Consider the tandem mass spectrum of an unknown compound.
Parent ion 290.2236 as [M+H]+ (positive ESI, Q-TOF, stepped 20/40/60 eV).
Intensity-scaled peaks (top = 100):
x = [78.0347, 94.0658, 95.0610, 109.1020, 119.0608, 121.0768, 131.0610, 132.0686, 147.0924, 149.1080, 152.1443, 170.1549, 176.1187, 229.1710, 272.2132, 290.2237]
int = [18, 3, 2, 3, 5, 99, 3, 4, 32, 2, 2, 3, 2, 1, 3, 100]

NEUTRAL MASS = 289.2154
PRECURSOR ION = C17H28N3O+
NEUTRAL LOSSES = H2O (water) to 272.2132
FORMULA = C17H27N3O
SMILES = OC(CN1CCN(c2ccccn2)CC1)C1CCCCC1
